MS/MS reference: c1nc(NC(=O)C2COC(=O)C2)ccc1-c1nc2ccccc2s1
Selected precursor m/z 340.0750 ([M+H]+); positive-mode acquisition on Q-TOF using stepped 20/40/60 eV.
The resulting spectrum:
mz 140.0500 | RelativeIntensity 5; mz 211.0332 | RelativeIntensity 63 | ann C12H7N2S+; mz 213.0381 | RelativeIntensity 8; mz 228.0595 | RelativeIntensity 33 | ann C12H10N3S+; mz 229.0562 | RelativeIntensity 9; mz 240.0591 | RelativeIntensity 27 | ann C13H10N3S+; mz 254.0386 | RelativeIntensity 14 | ann C13H8N3OS+; mz 268.0542 | RelativeIntensity 12 | ann C14H10N3OS+; mz 276.0593 | RelativeIntensity 5 | ann C16H10N3S+; mz 294.0697 | RelativeIntensity 16 | ann C16H12N3OS+; mz 322.0649 | RelativeIntensity 13 | ann C17H12N3O2S+; mz 340.0754 | RelativeIntensity 100 | ann C17H14N3O3S+
Ion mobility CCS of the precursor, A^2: 183.9
